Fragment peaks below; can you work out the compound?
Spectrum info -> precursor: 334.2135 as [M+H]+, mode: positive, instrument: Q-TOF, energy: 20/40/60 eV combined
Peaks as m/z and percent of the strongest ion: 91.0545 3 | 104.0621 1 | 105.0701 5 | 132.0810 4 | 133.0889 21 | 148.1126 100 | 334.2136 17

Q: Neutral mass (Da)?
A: 333.2052
Q: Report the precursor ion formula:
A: C18H28N3O3+
Q: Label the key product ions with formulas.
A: 148.1126 C10H14N+; 133.0889 C9H11N+; 105.0701 C8H9+
Q: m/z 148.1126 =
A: C10H14N+
Q: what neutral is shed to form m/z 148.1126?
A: C8H14N2O3
Q: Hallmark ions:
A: 91.0545 = benzyl/tropylium
Q: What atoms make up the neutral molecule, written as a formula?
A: C18H27N3O3
Q: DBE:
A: 7
Q: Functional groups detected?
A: amide, methoxy, tertiary amine, carbamate, benzene ring
Q: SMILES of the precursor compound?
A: COC(=O)N1CCCN(C(=O)C(Cc2ccccc2)N(C)C)CC1
